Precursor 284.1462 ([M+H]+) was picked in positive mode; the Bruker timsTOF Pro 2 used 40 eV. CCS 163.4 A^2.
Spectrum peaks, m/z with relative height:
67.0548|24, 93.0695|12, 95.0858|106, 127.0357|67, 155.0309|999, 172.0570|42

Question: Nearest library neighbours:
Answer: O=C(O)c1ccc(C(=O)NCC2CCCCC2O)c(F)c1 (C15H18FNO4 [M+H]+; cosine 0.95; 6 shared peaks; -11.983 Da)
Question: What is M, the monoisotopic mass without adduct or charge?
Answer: 283.1384
Question: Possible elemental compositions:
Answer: C15H19F2NO2 (+1.9 ppm), C8H22N5O4P (-7.1 ppm), C10H22FN3O3S (+8.2 ppm); 17 CHNOPSFCl formulas within 10 ppm
Question: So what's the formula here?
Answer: C15H19F2NO2
Question: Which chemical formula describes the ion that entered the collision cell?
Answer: C15H20F2NO2+
Question: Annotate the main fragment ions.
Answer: 172.0570 C8H8F2NO+; 155.0309 C8H5F2O+; 127.0357 C7H5F2+; 95.0858 C7H11+
Question: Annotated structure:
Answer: Cc1cc(C(=O)NCC2CCCC(O)C2)c(F)cc1F
Question: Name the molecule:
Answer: 2,4-difluoro-N-[(3-hydroxycyclohexyl)methyl]-5-methylbenzamide
